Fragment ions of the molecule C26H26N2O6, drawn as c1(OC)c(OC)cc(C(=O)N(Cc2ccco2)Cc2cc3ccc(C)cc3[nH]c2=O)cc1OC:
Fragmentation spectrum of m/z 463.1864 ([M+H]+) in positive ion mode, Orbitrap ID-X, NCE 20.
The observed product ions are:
81.0333 481 (C5H5O+)
172.0756 1000 (C11H10NO+)
195.0649 113 (C10H11O4+)
215.0814 262 (C12H11N2O2+)
240.1014 80 (C15H14NO2+)
252.1015 102 (C16H14NO2+)
275.0912 435 (C15H15O5+)
366.1331 190 (C21H20NO5+)
